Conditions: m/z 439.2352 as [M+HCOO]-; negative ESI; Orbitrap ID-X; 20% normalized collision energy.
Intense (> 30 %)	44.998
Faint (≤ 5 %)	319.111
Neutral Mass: 394.2369
Precursor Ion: C24H31N4O4-
Formula: C23H30N4O2
Rdbe: 11
Groups: amide, tertiary amine, urea, benzene ring, piperazine
Smiles: Cc1cc(C)c(CNC(=O)N2CCN(C(C(N)=O)c3ccccc3)CC2)c(C)c1
